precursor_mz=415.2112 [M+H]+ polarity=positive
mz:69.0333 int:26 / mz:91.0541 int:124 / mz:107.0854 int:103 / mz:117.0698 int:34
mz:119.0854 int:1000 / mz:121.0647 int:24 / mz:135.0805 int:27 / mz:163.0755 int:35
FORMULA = C24H30O6
FRAGMENTS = 163.0755 C10H11O2+; 119.0854 C9H11+; 117.0698 C9H9+; 107.0854 C8H11+; 91.0541 C7H7+
INSTRUMENT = Orbitrap ID-X
COLLISION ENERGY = 60% (normalized)
